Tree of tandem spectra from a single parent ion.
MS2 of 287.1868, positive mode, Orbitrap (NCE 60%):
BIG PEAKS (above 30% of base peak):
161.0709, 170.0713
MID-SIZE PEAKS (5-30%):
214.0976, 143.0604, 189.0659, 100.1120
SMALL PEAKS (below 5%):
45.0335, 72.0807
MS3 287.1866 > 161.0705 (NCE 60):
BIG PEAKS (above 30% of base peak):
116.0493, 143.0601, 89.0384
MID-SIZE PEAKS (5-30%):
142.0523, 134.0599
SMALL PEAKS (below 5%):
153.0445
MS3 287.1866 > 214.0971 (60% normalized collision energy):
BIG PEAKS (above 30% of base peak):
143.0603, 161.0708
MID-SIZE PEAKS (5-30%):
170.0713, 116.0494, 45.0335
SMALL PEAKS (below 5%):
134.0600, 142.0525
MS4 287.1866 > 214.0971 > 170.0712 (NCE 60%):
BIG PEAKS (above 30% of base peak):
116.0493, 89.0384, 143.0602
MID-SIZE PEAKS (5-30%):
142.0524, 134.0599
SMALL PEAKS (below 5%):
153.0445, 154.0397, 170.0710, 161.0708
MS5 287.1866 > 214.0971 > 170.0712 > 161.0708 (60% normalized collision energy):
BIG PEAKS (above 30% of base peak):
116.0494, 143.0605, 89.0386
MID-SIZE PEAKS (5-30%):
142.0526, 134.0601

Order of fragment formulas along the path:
C16H23N4O+ -(C4H11N)-> C12H12N3O+ -(C2H4O)-> C10H8N3+
{"adduct": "[M+H]+", "formula": "C16H22N4O", "smiles": "CCN(CC)CCNC(=O)c1ccc2cc(N)ccc2n1", "name": "6-amino-N-(2-(diethylamino)ethyl)quinoline-2-carboxamide"}
